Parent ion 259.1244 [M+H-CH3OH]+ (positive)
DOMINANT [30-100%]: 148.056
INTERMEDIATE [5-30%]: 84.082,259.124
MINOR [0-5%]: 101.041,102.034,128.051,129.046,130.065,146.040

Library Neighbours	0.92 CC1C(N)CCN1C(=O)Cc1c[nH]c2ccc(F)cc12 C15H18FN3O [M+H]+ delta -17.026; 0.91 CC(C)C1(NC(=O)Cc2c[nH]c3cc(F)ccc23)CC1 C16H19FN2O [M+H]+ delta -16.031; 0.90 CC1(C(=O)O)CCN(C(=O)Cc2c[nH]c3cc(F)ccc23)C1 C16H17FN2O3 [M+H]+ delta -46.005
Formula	C16H19FN2O2
Precursor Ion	C15H16FN2O+
Fragments	148.056 C9H7FN+, 84.082 C5H10N+
Smiles	COCC1CCC1NC(=O)Cc1c[nH]c2cc(F)ccc12
Instrument	Bruker timsTOF Pro 2
Collision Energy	20/40/60 eV combined
Ccs	157.5
